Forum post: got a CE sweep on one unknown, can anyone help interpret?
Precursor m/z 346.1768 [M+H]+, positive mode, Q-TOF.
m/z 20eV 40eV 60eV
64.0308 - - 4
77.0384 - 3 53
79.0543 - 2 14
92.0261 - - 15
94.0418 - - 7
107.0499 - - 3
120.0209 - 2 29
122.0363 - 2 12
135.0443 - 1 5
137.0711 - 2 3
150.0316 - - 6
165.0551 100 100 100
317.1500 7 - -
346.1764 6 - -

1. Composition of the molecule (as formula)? C18H23N3O4
2. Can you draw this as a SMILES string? COc1cc(CNCC2CCOC2c2ccnn2C)cc2c1OCO2
